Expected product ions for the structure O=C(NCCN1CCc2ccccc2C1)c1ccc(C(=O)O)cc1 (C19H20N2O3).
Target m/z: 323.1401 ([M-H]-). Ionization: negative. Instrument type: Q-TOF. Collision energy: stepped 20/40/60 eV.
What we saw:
mz,intensity
120.0452,27
146.0970,12
279.1509,55
323.1411,100
